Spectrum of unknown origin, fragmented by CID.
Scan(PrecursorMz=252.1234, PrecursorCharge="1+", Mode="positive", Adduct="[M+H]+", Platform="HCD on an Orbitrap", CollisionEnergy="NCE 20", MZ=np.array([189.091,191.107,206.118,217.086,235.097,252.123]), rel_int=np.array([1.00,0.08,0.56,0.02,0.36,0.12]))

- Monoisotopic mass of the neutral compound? 251.1158
- PRECURSOR_FORMULA: C13H18NO4+
- Fragment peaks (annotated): 235.097 C13H15O4+, 206.118 C12H16NO2+, 189.091 C12H13O2+
- Which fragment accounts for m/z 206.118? C12H16NO2+
- Can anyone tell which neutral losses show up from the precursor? H3N (ammonia) to 235.097, CH2O2 (formic acid (or H2O + CO)) to 206.118
- Predicted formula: C13H17NO4
- Hydrogen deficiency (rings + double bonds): 6
- Which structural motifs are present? carboxylic acid; methoxy; primary amine; benzene ring
- Proposed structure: COc1ccc(OC)c2c1CCC(N)(C(=O)O)C2
